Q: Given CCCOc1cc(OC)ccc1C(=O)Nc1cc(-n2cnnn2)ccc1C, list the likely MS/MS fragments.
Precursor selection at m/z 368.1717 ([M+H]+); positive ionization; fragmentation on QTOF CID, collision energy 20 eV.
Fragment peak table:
137.061,38 (C8H9O2+); 148.088,180; 149.060,33 (C9H9O2+); 151.039,495 (C8H7O3+); 165.091,166 (C10H13O2+); 193.087,1000 (C11H13O3+); 298.119,359; 340.167,176
